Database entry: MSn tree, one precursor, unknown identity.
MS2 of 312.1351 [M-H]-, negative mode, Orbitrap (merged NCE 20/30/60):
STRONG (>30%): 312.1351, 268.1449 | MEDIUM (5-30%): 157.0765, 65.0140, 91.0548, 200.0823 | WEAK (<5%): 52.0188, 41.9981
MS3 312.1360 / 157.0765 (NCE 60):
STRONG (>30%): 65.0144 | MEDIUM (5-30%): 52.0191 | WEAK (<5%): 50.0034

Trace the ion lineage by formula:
C17H18N3O3-, minus C7H9NO3 gives C10H9N2-
What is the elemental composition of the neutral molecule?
C17H19N3O3
Can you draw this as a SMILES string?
O=C(O)C1CCCN(C(=O)c2cnn(Cc3ccccc3)c2)C1
